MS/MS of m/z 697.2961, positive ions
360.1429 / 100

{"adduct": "[2M+Na]+", "formula": "C18H19N5O2", "instrument": "Bruker timsTOF Pro 2", "collision_energy": "40 eV", "ccs": "240.4"}
